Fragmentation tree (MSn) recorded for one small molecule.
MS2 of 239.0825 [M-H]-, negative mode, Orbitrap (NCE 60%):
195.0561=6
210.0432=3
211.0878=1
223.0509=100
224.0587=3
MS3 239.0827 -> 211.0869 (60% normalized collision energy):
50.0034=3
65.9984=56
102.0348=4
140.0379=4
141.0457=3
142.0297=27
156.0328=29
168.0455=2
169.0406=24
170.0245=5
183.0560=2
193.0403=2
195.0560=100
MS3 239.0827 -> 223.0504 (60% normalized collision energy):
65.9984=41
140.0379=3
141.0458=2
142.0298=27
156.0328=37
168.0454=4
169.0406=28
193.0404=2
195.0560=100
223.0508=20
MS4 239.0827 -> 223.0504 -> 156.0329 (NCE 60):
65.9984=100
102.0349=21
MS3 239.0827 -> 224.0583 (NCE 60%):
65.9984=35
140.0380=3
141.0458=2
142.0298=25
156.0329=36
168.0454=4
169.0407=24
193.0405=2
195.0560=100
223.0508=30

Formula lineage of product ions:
C14H11N2O2- -(CO)-> C13H11N2O-
C14H11N2O2- -(CH4)-> C13H7N2O2-
C14H11N2O2- -(CH3)-> C13H8N2O2-
{"formula": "C14H12N2O2", "smiles": "CC(C)c1nc2c([nH]1)C(=O)C(=O)c1ccccc1-2"}
